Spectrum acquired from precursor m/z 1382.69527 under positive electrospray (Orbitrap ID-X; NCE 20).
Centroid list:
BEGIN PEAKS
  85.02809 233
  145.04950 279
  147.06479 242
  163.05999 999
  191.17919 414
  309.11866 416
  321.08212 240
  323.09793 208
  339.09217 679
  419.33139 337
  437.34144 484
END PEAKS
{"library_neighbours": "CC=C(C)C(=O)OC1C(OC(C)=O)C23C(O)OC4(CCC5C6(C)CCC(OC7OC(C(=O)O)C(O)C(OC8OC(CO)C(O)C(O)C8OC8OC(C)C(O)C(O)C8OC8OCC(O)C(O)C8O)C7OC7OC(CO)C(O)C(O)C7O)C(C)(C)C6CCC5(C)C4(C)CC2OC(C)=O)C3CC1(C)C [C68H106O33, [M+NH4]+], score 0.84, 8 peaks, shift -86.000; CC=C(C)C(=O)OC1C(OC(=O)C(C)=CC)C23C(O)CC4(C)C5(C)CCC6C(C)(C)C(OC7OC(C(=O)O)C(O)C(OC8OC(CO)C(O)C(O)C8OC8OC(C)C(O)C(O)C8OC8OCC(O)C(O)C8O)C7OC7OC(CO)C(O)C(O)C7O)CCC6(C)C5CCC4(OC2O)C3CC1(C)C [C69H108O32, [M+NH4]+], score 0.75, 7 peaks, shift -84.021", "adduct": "[M+NH4]+", "formula": "C65H104O30", "class": "Lipids and lipid-like molecules > Prenol lipids > Terpene glycosides", "groups": "carboxylic acid; ester; alcohol; glycoside", "smiles": "CCCC=CC(=O)OC1CC(C)(C)CC2C13C(O)CC1(C)C4(C)CCC5C(C)(C)C(OC6OC(C(=O)O)C(O)C(OC7OC(CO)C(O)C(O)C7OC7OC(C)C(O)C(O)C7OC7OCC(O)(CO)C7O)C6OC6OC(CO)C(O)C(O)C6O)CCC5(C)C4CCC21OC3O"}
